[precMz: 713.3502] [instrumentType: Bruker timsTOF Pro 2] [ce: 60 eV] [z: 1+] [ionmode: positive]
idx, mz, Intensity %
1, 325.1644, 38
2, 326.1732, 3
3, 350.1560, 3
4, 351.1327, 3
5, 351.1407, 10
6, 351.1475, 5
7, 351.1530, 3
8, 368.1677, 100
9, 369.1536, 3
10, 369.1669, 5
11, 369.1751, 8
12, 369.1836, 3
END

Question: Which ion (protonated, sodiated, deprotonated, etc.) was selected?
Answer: [2M+Na]+
Question: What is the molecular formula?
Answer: C17H23N5O3
Question: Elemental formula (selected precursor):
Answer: C34H46N10NaO6+
Question: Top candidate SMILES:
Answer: Cc1c(NC(=O)C(NC(N)=O)C(C)C)c(=O)n(-c2ccccc2)n1C
